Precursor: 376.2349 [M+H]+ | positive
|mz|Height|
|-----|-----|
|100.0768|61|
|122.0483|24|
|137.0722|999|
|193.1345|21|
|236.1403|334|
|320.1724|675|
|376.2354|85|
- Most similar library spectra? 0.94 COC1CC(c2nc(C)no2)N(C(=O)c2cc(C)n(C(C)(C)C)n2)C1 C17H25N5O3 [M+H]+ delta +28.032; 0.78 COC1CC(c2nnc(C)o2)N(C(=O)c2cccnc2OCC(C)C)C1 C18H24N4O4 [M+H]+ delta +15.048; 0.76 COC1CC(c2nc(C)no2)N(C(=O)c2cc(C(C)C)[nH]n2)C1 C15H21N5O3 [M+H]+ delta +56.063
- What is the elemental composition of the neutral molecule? C19H29N5O3
- Formula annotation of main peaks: 320.1724 C15H22N5O3+, 236.1403 C12H18N3O2+, 137.0722 C7H9N2O+
- What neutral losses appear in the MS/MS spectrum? C4H8 (butene) to 320.1724
- What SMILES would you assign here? COC1CC(c2nnc(C)o2)N(C(=O)c2cc(C(C)C)n(C(C)(C)C)n2)C1
- MS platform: Bruker timsTOF Pro 2
- Energy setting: 20/40/60 eV combined
- Collision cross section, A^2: 192.3
